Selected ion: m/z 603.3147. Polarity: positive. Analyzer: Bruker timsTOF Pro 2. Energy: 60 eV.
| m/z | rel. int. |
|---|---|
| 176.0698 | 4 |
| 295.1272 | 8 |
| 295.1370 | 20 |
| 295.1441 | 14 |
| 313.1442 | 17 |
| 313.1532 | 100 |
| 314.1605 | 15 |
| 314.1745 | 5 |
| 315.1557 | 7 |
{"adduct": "[2M+Na]+", "neutral_mass": "290.1630", "formula": "C16H22N2O3", "groups": "amide; lactam; methoxy; benzene ring", "name": "N-[3-(methoxymethyl)phenyl]-2-(2-oxoazepan-1-yl)acetamide", "smiles": "COCc1cccc(NC(=O)CN2CCCCCC2=O)c1"}
